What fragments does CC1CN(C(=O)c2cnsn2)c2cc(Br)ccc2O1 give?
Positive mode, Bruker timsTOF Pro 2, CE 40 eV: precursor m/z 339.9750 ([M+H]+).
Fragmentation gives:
Dominant [> 30 %]:
112.981 [C3HN2OS+]
Intermediate [5–30 %]:
85.969 148.076 [C9H10NO+] 197.956 [C7H5BrNO+] 226.995 [C9H10BrNO+] 232.018 [C10H6N3O2S+] 261.058 [C12H11N3O2S+]
Ion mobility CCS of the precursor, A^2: 160.9
